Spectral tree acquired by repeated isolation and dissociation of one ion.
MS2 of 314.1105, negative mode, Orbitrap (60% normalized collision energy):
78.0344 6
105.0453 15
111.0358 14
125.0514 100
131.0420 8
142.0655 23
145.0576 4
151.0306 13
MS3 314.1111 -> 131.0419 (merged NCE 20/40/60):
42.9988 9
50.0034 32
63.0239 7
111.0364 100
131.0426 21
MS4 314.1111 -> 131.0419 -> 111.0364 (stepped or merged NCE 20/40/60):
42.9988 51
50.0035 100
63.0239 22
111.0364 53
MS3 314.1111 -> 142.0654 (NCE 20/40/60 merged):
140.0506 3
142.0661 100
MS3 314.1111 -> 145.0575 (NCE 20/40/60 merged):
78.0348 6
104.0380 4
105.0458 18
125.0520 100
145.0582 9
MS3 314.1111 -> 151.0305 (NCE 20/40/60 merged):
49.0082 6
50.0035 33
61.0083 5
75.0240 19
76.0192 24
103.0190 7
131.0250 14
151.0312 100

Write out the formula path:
C17H14F2N3O- -(C12H9NO)-> C5H5F2N2- -(FH)-> C5H4FN2-
C17H14F2N3O- -(C7H6F2N2O)-> C10H8N-
C17H14F2N3O- -(C11H7NO)-> C6H7F2N2-
{"adduct": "[M-H]-", "formula": "C17H15F2N3O", "smiles": "Cc1cc(C(F)F)nn1CC(=O)Nc1cccc2ccccc12", "name": "2-[3-(difluoromethyl)-5-methyl-1H-pyrazol-1-yl]-N-(1-naphthyl)acetamide"}
